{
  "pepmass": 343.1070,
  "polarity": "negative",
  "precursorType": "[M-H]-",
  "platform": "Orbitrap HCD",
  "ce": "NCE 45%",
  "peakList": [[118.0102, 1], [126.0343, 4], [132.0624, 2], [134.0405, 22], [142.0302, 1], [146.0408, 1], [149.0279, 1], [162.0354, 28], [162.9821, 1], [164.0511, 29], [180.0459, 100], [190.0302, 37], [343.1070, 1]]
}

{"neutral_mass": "344.1148", "formula": "C16H16F4N2O2", "fragments": "134.0405 C8H5FN-, 126.0343 C9H4N-", "rdbe": "8", "smiles": "O=C1Nc2ccc(F)cc2C1CC(=O)N1CCCC(C(F)(F)F)C1"}
